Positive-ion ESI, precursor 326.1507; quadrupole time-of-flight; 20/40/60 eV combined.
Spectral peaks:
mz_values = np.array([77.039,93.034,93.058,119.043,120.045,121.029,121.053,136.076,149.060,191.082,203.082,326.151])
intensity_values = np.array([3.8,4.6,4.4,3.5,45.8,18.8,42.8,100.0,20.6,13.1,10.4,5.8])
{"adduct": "[M+H]+", "precursor_ion": "C18H20N3O3+", "fragments": "203.082 C11H11N2O2+, 191.082 C10H11N2O2+, 136.076 C8H10NO+, 121.053 C7H7NO+, 120.045 C7H6NO+", "diagnostic_ions": "77.039 = phenyl", "formula": "C18H19N3O3", "groups": "methoxy, aniline nitrogen, benzene ring", "smiles": "CCOc1ccc(-c2nnc(CNc3ccccc3OC)o2)cc1"}
